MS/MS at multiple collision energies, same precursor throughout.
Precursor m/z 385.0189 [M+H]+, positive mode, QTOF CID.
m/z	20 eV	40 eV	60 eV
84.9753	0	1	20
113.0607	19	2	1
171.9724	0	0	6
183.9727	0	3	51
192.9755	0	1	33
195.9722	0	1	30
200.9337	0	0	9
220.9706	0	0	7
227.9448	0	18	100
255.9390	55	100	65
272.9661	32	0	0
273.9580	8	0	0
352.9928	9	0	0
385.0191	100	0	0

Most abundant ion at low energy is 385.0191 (C16H15Cl2N2O3S+); at high energy it is 227.9448 (C9H4Cl2NS+).
fragments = 272.9661 C10H7Cl2N2OS+; 255.9390 C10H4Cl2NOS+; 227.9448 C9H4Cl2NS+; 192.9755 C9H4ClNS+; 113.0607 C6H9O2+
formula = C16H14Cl2N2O3S
name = methyl (1r,3r)-3-[2-(2,6-dichlorophenyl)-1,3-thiazole-4-amido]cyclobutane-1-carboxylate
smiles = COC(=O)C1CC(NC(=O)c2csc(-c3c(Cl)cccc3Cl)n2)C1
